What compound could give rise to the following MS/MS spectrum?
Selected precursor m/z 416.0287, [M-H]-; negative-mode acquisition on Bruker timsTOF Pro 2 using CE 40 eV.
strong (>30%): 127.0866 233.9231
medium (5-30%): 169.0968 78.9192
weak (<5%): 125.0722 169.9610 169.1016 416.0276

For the [M-H]- case the neutral comes to 416.0287 + 1.0073 = 417.0360 Da.
Allowing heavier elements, C15H20BrN3O4S fits at +0.4 ppm (RDBE 7).
Subformula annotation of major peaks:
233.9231 C6H5BrNO2S-, loss of C9H14N2O2
169.0968 C8H13N2O2-, loss of C7H6BrNO2S
127.0866 C6H11N2O-, loss of C9H8BrNO3S
125.0722 C6H9N2O-, loss of C9H10BrNO3S
78.9192 Br-, loss of C15H19N3O4S; bromide
Possible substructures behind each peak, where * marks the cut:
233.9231 *NS(=O)(=O)c1ccc(Br)cc1
169.0968 *CC(=O)N1CCN(C(C)=O)CC1
127.0866 *N1CCN(C(C)=O)CC1
125.0722 *N1CCN(C(C)=O)CC1
Best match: N-[3-(4-acetylpiperazin-1-yl)-3-oxopropyl]-4-bromobenzene-1-sulfonamide (C15H20BrN3O4S), SMILES CC(=O)N1CCN(C(=O)CCNS(=O)(=O)c2ccc(Br)cc2)CC1
